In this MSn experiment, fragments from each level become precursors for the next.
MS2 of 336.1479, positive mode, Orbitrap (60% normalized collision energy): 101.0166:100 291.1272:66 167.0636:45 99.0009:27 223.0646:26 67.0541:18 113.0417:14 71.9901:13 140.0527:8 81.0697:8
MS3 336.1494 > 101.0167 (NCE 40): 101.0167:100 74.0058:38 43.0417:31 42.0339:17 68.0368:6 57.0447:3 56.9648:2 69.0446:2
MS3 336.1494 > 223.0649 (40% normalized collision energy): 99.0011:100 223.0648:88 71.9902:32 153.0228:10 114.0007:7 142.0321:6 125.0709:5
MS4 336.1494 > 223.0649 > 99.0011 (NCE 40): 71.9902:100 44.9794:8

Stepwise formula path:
C15H22N5O2S+ -(C6H11NO)-> C9H11N4OS+
1. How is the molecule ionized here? [M+H]+
2. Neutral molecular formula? C15H21N5O2S
3. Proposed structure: NC(=O)C1(O)CCN(c2nn3cc(C4CCCC4)nc3s2)CC1
